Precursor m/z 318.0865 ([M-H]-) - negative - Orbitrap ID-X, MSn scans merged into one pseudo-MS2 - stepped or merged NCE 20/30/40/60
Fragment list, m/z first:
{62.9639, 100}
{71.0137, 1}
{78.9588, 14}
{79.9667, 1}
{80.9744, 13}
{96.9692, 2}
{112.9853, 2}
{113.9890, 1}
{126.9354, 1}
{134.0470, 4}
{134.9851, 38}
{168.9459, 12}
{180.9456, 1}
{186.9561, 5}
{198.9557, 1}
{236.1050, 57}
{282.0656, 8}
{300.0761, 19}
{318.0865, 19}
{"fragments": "236.1050 C9H19NO4P-; 134.9851 C3H4O4P-; 62.9639 O2P-", "diagnostic_ions": "78.9588 = metaphosphate", "formula": "C9H23NO7P2", "rdbe": "0", "class": "Organic phosphonic acids and derivatives / Bisphosphonates", "groups": "alcohol, tertiary amine", "smiles": "CCCCCN(C)CCC(O)(P(=O)(O)O)P(=O)(O)O", "name": "Ibandronic Acid"}
